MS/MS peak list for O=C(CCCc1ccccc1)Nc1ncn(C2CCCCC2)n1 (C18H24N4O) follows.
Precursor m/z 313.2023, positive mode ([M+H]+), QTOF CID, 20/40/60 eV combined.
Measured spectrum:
• 85.051 — 1.000 <C2H5N4+>;
• 91.055 — 0.124 <C7H7+>;
• 127.076 — 0.023;
• 128.062 — 0.031 <C10H8+>;
• 129.070 — 0.083 <C10H9+>;
• 147.081 — 0.066 <C10H11O+>;
• 184.091 — 0.023;
• 185.094 — 0.030;
• 186.087 — 0.022;
• 213.114 — 0.081 <C12H13N4+>;
• 231.125 — 0.604 <C12H15N4O+>;
• 313.203 — 0.536 <C18H25N4O+>
Collision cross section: 176.2
